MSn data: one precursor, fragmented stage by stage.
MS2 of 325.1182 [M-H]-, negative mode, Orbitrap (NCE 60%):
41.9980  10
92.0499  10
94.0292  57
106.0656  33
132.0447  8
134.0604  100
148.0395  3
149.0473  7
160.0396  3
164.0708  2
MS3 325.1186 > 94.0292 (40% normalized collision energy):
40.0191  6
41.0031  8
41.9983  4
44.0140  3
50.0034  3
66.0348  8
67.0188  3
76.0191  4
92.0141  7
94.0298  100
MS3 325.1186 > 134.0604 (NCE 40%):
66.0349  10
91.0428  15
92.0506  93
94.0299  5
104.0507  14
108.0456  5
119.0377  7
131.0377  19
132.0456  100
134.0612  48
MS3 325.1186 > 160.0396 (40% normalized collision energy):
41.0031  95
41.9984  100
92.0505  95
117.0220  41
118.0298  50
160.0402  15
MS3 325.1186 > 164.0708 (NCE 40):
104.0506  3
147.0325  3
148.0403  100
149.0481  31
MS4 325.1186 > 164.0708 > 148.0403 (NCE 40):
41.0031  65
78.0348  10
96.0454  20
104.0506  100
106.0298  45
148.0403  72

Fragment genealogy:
C18H17N2O4- -(C13H13NO3)-> C5H4NO-
C18H17N2O4- -(C10H9NO3)-> C8H8NO-
C18H17N2O4- -(C9H11NO2)-> C9H6NO2-
C18H17N2O4- -(C9H7NO2)-> C9H10NO2- -(CH4)-> C8H6NO2-
1. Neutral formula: C18H18N2O4
2. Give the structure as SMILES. COc1cc(=O)n2c(c1C(=O)Nc1ccc(C(C)=O)cc1)CCC2
